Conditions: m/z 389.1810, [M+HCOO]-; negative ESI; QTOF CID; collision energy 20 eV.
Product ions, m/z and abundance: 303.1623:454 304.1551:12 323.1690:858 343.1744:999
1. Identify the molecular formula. C16H23F3N4O
2. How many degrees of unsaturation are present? 6
3. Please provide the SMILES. FC1(F)CCC(C(=O)NCC2CC(F)CN2Cc2nccn2C)C1
